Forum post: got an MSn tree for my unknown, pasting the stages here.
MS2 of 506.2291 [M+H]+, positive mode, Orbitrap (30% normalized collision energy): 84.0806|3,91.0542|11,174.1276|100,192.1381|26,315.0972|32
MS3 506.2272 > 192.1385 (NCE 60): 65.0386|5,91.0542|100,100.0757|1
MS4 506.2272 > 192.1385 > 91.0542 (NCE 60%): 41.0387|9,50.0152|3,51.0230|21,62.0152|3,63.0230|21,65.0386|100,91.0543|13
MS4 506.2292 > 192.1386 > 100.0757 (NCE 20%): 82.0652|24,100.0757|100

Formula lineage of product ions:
C28H32N3O6+ -(C16H14N2O5)-> C12H18NO+ -(C5H11NO)-> C7H7+
C28H32N3O6+ -(C16H14N2O5)-> C12H18NO+ -(C7H8)-> C5H10NO+
{"formula": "C28H31N3O6", "class": "Organoheterocyclic compounds > Piperidines > Benzylpiperidines", "name": "Benidipine", "smiles": "COC(=O)C1=C(C)NC(C)=C(C(=O)OC2CCCN(Cc3ccccc3)C2)C1c1cccc([N+](=O)[O-])c1"}
